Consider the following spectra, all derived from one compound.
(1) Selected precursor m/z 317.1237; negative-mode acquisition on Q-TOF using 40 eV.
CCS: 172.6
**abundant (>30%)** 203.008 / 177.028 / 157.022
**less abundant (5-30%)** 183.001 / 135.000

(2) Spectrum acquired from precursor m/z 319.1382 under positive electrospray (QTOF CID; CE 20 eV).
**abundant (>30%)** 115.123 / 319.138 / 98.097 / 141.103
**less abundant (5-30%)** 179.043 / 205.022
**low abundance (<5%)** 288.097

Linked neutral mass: 318.1310 from 317.1237 as [M-H]-; 318.1309 from 319.1382 as [M+H]+
formula	C13H17F3N4O2
fragments	from the [M+H]+ precursor, 205.022 C7H4F3N2O2+, 179.043 C6H6F3N2O+, 141.103 C7H13N2O+, 115.123 C6H15N2+, 98.097 C6H12N+
smiles	FC(F)(F)c1c[nH]c(=O)c(NC(=O)NC2CCCN(C)C2)c1
